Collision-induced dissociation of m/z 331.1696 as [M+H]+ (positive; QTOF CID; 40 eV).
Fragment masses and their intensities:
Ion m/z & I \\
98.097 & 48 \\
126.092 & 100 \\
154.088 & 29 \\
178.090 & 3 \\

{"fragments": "154.088 C8H12NO2+; 126.092 C7H12NO+; 98.097 C6H12N+", "formula": "C15H26N2O4S", "smiles": "O=S(C)(=O)CC1CCCN(C(=O)CN2CCCCCC2=O)C1", "name": "1-{2-[3-(methanesulfonylmethyl)piperidin-1-yl]-2-oxoethyl}azepan-2-one"}
